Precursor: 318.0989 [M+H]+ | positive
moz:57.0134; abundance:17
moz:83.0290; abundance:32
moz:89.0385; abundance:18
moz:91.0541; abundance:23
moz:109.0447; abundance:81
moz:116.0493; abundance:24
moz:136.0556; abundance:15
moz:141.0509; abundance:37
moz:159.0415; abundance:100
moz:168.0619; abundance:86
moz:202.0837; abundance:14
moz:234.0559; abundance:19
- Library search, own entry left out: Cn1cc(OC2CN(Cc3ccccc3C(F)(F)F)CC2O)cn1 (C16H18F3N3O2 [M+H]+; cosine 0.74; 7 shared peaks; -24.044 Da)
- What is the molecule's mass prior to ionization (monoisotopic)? 317.0922
- Candidate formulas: C10H16F4N3O2P (0.0 ppm), C12H14F3N5S (-1.8 ppm), C17H19NOS2 (+2.6 ppm); 26 CHNOPSFCl formulas within 5 ppm
- Which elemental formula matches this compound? C12H14F3N5S
- What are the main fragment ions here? 168.0619 C9H8F2N+; 159.0415 C8H6F3+; 141.0509 C8H7F2+; 116.0493 C8H6N+; 109.0447 C7H6F+
- how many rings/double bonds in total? 7
- Deduced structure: c1(SCCNCc2ccccc2C(F)(F)F)nnnn1C
- Name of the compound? 2-[(1-methyl-1H-tetraazol-5-yl)sulfanyl]-N-[2-(trifluoromethyl)benzyl]ethanamine
- Instrument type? Orbitrap ID-X, MSn scans merged into one pseudo-MS2
- Which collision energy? merged NCE 20/30/40/60
